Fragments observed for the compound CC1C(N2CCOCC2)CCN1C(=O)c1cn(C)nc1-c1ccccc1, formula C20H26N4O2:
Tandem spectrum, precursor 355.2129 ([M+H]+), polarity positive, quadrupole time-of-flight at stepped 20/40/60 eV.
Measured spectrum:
DOMINANT, 30-100%	185.072 [C11H9N2O+]
INTERMEDIATE, 5-30%	116.050 142.053 [C9H6N2+] 144.045 355.213 [C20H27N4O2+]
MINOR, 0-5%	130.066 268.145 [C16H18N3O+]
